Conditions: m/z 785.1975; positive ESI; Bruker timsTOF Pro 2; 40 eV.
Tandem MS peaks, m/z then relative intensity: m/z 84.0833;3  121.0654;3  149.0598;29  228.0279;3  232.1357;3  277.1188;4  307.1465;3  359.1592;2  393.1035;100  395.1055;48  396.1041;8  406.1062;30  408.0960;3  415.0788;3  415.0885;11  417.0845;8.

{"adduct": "[2M+H]+", "neutral_mass": "392.0961", "formula": "C19H21ClN2O3S", "smiles": "COc1cc(C(=O)N2CCC(C)(NC(=O)c3cc(Cl)cs3)C2)ccc1C"}
